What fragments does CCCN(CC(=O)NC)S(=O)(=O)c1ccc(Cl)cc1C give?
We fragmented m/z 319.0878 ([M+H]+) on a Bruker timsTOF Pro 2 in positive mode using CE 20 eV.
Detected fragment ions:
72.0810 (100), 125.0152 (5), 165.0699 (6), 188.9779 (18), 260.0510 (38), 319.0877 (6)
